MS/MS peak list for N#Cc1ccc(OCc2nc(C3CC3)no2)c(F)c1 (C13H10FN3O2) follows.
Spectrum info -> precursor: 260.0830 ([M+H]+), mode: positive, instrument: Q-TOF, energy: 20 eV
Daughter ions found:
83.060(52) = C4H7N2+
95.060(42) = C5H7N2+
122.041(171) = C7H5FN+
124.064(131) = C6H8N2O+
150.035(999) = C8H5FNO+
178.067(86)
Collision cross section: 160.5
